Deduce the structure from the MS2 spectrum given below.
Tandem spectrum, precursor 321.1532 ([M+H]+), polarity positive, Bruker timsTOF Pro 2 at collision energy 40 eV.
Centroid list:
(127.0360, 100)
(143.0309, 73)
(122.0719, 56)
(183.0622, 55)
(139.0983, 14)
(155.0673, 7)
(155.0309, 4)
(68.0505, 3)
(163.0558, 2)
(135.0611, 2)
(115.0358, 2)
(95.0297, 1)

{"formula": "C16H18F2N4O", "smiles": "Fc1cc(F)c2c(c1)OCCCC2NCc1nc(C2CC2)n[nH]1"}
